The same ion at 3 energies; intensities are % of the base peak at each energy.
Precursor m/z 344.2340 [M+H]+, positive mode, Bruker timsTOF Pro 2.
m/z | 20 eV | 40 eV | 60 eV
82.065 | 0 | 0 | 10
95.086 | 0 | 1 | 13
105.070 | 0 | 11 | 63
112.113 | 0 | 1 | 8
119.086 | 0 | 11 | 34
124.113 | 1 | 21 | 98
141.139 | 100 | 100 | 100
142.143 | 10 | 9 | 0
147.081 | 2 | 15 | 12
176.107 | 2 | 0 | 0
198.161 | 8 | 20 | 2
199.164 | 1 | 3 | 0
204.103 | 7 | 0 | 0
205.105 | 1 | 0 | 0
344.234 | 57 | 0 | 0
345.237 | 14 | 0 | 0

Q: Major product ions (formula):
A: 198.161 C10H20N3O+; 147.081 C10H11O+; 141.139 C8H17N2+; 124.113 C8H14N+; 119.086 C9H11+; 105.070 C8H9+; 95.086 C7H11+
Q: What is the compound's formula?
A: C20H29N3O2
Q: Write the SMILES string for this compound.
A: Cc1ccc(CCC(=O)NCC(=O)N2CCC3(CCNC3)CC2)cc1
